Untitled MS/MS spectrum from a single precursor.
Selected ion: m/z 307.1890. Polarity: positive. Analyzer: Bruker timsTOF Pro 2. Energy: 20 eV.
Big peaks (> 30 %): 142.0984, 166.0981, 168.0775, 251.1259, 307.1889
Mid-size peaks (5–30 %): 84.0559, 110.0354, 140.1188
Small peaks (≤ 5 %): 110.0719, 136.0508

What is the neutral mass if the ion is [M+H]+? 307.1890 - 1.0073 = 306.1817 Da.
18 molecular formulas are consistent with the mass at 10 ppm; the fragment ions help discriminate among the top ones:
C11H23FN6O3 +0.5 ppm, 96%
C16H25F3O2 +3.5 ppm, 99%
C14H22N6O2 +4.2 ppm, 100%
C18H26O4 -4.5 ppm, 100%
The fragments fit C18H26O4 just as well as C14H22N6O2, but the true formula is C14H22N6O2 (+4.2 ppm, RDBE 7).
Assigned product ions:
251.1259 C10H15N6O2+, loss of butene (C4H8)
168.0775 C7H10N3O2+, loss of C7H13N3
166.0981 C8H12N3O+, loss of C6H11N3O
142.0984 C6H12N3O+, loss of C8H11N3O
140.1188 C7H14N3+, loss of C7H9N3O2
110.0354 C4H4N3O+, loss of C10H19N3O
84.0559 C3H6N3+, loss of C11H17N3O2
Fragment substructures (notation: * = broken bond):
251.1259 *n1nccc1NC(=O)Nc1cnn(CCOC)c1
168.0775 *C(=O)Nc1cnn(CCOC)c1
166.0981 *C(=O)Nc1ccnn1CC(C)C
142.0984 *Nc1cnn(CCOC)c1
Answer: C14H22N6O2, COCCn1cc(NC(=O)Nc2ccnn2CC(C)C)cn1
